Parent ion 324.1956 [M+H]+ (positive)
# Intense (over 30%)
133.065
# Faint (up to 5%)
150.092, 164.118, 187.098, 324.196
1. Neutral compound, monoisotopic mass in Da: 323.1885
2. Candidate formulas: C21H25NO2 (-0.6 ppm), C13H27ClFN5O (-1.5 ppm), C14H25N7S (-2.8 ppm); 12 CHNOPSFCl formulas within 5 ppm
3. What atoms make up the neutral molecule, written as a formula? C21H25NO2
4. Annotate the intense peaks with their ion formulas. 133.065 C9H9O+
5. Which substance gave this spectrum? 3,5-dimethyl-N-[(4-phenyloxan-4-yl)methyl]benzamide
6. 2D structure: Cc1cc(C)cc(C(=O)NCC2(c3ccccc3)CCOCC2)c1
7. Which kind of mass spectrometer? Orbitrap ID-X
8. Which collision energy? 30% (normalized)
